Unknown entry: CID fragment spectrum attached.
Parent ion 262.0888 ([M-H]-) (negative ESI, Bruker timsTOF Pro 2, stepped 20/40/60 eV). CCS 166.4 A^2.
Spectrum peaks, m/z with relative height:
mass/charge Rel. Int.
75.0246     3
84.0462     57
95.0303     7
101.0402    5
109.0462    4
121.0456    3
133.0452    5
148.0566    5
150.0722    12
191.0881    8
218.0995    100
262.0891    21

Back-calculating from [M-H]-, 262.0888 + 1.0073 yields a neutral mass of 263.0961 Da.
Candidates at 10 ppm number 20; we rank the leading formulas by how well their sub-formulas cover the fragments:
C14H14FNO3 +1.2 ppm, 100%
C8H15FN5O2P +5.1 ppm, 98%
C11H15F2NO4 -3.2 ppm, 93%
Fragments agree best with C14H14FNO3, which has 8 rings plus double bonds and a +1.2 ppm error.
Breaking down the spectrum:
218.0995 C13H13FNO-, loss of carbon dioxide (CO2)
150.0722 C9H9FN-, loss of C5H4O3
148.0566 C9H7FN-, loss of C5H6O3
133.0452 C9H6F-, loss of C5H7NO3
101.0402 C8H5-, loss of C6H8FNO3
95.0303 C6H4F-, loss of C8H9NO3
84.0462 C4H6NO-, loss of C10H7FO2
For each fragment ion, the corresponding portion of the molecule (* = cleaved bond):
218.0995 *C1(C(=O)NC2CC2c2cccc(F)c2)CC1
150.0722 *NC1CC1c1cccc(F)c1
148.0566 *NC1CC1c1cccc(F)c1
133.0452 *C1CC1c1cccc(F)c1
The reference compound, O=C(O)C1(C(=O)NC2CC2c2cccc(F)c2)CC1, has the formula C14H14FNO3.
WARNING: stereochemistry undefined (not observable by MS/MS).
